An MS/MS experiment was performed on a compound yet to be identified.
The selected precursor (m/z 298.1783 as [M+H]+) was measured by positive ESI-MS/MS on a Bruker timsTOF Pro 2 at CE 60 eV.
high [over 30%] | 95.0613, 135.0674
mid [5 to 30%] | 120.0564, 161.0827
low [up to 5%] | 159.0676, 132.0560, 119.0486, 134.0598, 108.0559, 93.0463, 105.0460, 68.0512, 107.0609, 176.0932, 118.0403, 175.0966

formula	C15H19N7
name	N-{imidazo[1,2-b]pyridazin-6-yl}-1-[(4-methyl-1H-pyrazol-3-yl)methyl]pyrrolidin-3-amine
smiles	Cc1c[nH]nc1CN1CCC(Nc2ccc3nccn3n2)C1
